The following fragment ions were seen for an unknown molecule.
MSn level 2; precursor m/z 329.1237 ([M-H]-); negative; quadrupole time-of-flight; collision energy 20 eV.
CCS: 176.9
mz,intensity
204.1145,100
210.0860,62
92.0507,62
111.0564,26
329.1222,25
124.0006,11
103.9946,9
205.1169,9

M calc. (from [M-H]-): 329.1237 + 1.0073 = 330.1310 Da
Candidate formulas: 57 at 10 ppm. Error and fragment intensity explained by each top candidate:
C15H21F2N2O2P +0.3 ppm, 100%
C14H17F3N4O2 +1.9 ppm, 100%
C12H22F3N2O3P -3.1 ppm, 100%
C14H20F2N4OS -4.9 ppm, 100%
C11H18N6O6 +6.6 ppm, 97%
Tie-break: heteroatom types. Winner C14H17F3N4O2 (+1.9 ppm, RDBE 7); runner-up C15H21F2N2O2P needs more element kinds.
Diagnostic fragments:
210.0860 C7H11F3N3O-, loss of C7H5NO
204.1145 C11H14N3O-, loss of C3H2F3NO
124.0006 C3HF3NO-, loss of C11H15N3O
111.0564 C5H7N2O-, loss of C9H9F3N2O
92.0507 C6H6N-, loss of C8H10F3N3O2
Matched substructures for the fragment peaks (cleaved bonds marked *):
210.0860 *N1CCN(C(=O)NCC(F)(F)F)CC1
204.1145 *N1CCN(C(=O)Cc2ccccn2)CC1
124.0006 *C(=O)NCC(F)(F)F
92.0507 *Cc1ccccn1
The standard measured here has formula C14H17F3N4O2 and structure O=C(Cc1ccccn1)N1CCN(C(=O)NCC(F)(F)F)CC1.
